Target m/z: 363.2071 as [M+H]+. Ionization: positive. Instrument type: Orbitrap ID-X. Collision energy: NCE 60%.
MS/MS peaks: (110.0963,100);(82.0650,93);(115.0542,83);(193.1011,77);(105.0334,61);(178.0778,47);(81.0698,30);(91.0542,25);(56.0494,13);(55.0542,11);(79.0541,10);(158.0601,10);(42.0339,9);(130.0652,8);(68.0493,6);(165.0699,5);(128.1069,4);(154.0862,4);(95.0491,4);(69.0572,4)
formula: C23H26N2O2
smiles: O=C(OC1CN2CCC1CC2)N1CCc2ccccc2C1c1ccccc1
name: Solifenacin
